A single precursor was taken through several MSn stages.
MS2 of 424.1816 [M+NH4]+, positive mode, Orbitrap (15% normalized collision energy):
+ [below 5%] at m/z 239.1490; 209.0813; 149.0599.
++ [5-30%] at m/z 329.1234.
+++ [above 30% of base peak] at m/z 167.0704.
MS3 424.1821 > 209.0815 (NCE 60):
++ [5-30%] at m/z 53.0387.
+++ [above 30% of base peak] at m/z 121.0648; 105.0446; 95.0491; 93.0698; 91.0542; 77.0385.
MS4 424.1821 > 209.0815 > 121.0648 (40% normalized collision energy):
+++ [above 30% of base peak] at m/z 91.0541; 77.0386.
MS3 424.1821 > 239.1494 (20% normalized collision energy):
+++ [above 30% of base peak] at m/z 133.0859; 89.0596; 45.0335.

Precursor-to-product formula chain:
C17H30NO11+ -(C6H17NO7)-> C11H13O4+ -(C3H4O3)-> C8H9O+
FORMULA: C17H26O11
CLASS: Lipids and lipid-like molecules > Prenol lipids > Terpene glycosides
NP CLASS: Terpenoids / Monoterpenoids
SMILES: CC(=O)OC1(C)CC(O)C2(O)C=COC(OC3OC(CO)C(O)C(O)C3O)C12
NAME: 8-O-Acetylharpagide
MAIN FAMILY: Lamiaceae
